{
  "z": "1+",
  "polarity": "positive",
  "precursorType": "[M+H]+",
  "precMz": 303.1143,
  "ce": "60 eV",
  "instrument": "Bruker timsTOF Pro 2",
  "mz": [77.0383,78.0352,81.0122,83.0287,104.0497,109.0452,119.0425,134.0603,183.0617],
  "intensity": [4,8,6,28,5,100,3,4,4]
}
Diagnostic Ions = 109.0452 = fluorobenzyl, 77.0383 = phenyl
Formula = C16H15FN2O3
Rdbe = 10
Name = N'-[(4-fluorophenyl)methyl]-N-(4-methoxyphenyl)ethanediamide
Smiles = COc1ccc(NC(=O)C(=O)NCc2ccc(F)cc2)cc1
